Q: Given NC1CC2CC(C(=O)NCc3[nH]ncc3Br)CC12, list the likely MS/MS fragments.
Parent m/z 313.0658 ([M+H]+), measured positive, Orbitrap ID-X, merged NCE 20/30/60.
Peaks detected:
m/z: 67.054,91.054,93.070,95.049,110.096,121.065,138.091,158.955,175.982,176.966,296.040,313.066
height: 8,53,70,39,14,18,33,75,100,37,59,13
annotation: C5H7+,C7H7+,C7H9+,C6H7O+,C7H12N+,C8H9O+,C8H12NO+,C4H4BrN2+,C4H7BrN3+,-,C12H15BrN3O+,C12H18BrN4O+
